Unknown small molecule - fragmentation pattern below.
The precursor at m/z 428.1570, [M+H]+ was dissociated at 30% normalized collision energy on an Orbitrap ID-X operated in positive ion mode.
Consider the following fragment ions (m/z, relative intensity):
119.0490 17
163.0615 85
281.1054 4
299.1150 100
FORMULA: C20H21N5O6
SMILES: Nc1nc(=O)c2c(CCc3ccc(C(=O)NC(CCC(=O)O)C(=O)O)cc3)c[nH]c2[nH]1
